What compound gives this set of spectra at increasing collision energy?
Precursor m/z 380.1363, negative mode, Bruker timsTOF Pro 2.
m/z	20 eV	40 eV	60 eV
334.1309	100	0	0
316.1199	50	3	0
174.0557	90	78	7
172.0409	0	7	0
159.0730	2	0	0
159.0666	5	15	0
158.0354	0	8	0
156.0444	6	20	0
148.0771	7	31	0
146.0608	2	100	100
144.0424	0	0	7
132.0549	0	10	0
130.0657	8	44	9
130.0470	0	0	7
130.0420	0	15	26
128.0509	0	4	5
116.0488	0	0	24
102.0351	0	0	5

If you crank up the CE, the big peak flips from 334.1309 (C18H16N5O2-) to 146.0608 (C9H8NO-).
- Which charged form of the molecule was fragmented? [M+HCOO]-
- Assigned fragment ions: 334.1309 C18H16N5O2-; 316.1199 C18H14N5O-; 174.0557 C10H8NO2-; 156.0444 C10H6NO-; 148.0771 C9H10NO-; 146.0608 C9H8NO-; 130.0657 C9H8N-; 116.0488 C8H6N-
- Suggest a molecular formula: C18H17N5O2
- Identify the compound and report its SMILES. c1cccc2c1C(NC(=O)Nc1cnn(-c3ccccn3)c1)C(O)C2
- Give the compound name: 3-(2-hydroxy-2,3-dihydro-1H-inden-1-yl)-1-[1-(pyridin-2-yl)-1H-pyrazol-4-yl]urea
